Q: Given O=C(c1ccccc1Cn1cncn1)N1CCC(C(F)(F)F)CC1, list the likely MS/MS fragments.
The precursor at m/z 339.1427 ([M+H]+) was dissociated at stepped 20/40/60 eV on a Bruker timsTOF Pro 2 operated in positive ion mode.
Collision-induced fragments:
91.055 -> 20
119.050 -> 22
137.041 -> 3
159.057 -> 2
186.067 -> 11
270.111 -> 100
339.144 -> 12
